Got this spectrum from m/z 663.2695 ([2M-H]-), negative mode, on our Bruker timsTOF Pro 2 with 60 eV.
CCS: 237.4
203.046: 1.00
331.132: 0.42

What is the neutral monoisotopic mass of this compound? 332.1372
What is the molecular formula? C17H20N2O5
Major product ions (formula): 203.046 C10H7N2O3-
Structure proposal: CCC(CC)(CNC(=O)c1ccc2c(c1)C(=O)N(C)C2=O)C(=O)O
